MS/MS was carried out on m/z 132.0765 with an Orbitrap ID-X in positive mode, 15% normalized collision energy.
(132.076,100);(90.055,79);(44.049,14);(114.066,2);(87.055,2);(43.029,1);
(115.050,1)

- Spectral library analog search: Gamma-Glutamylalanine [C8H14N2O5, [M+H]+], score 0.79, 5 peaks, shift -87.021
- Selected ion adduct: [M+H]+
- Best-fit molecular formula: C4H9N3O2
- State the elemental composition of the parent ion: C4H10N3O2+
- Which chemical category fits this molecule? Carboxylic acids and derivatives / Amino acids, peptides, and analogues
- State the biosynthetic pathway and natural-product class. Amino acids and Peptides / Small peptides
- Resolved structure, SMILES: CN(CC(=O)O)C(=N)N
- Chemical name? creatine
- Producer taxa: Homo sapiens, Mus musculus
